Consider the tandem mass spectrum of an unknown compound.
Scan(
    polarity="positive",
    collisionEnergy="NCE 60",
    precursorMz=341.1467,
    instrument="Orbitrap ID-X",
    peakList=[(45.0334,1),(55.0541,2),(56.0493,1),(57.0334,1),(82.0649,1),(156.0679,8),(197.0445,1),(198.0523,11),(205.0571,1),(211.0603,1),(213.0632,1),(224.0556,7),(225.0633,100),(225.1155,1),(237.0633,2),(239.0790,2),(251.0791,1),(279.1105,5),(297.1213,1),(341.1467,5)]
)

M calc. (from [M+H]+): 341.1467 - 1.0073 = 340.1394 Da
Filtering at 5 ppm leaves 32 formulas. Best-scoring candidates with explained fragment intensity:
C15H16N8O2 -0.6 ppm, 99%
C15H24N4OS2 +0.8 ppm, 92%
C17H19F3N2O2 -1.3 ppm, 100%
C14H20N4O6 +3.3 ppm, 100%
C12H22F2N4O3S +4.0 ppm, 94%
Fragment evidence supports C17H19F3N2O2 and C14H20N4O6 equally; accepted formula C17H19F3N2O2 at -1.3 ppm with RDBE 8.
Fragment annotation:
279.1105 C15H14F3N2+, loss of C2H6O2
225.0633 C11H8F3N2+, loss of C6H12O2
224.0556 C11H7F3N2+, loss of C6H13O2
198.0523 C10H7F3N+, loss of C7H13NO2
156.0679 C10H8N2+, loss of C7H12F3O2
Cleavage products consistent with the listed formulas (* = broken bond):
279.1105 *C1CCN(c2ccnc3cc(C(F)(F)F)ccc23)CC1
198.0523 *c1ccnc2cc(C(F)(F)F)ccc12
These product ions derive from OCCOC1CCN(c2ccnc3cc(C(F)(F)F)ccc23)CC1, molecular formula C17H19F3N2O2.
